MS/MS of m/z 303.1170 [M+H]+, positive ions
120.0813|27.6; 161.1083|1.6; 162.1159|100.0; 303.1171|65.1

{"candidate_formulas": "C16H18N2O2S (+2.7 ppm), C21H15FO (-3.2 ppm), C14H20FO4P (+4.6 ppm), C18H16F2O2 (-7.0 ppm), C9H15FN8OS (+7.8 ppm); 48 CHNOPSFCl formulas within 10 ppm", "formula": "C16H18N2O2S", "fragments": "162.1159 C10H14N2+, 120.0813 C8H10N+", "smiles": "O=S(=O)(c1ccccc1)N1CCN(c2ccccc2)CC1", "name": "1-(benzenesulfonyl)-4-phenylpiperazine", "instrument": "Bruker timsTOF Pro 2", "collision_energy": "20 eV", "ccs": "165.9"}
